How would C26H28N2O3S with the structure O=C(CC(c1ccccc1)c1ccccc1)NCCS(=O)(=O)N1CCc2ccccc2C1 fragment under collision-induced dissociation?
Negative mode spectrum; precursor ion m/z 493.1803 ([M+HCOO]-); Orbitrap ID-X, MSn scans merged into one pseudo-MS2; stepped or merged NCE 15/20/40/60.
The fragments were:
224.108  1000
316.101  558
44.998  317
41.998  293
63.962  260
92.051  240
64.970  84
447.175  54
108.013  50
207.082  36
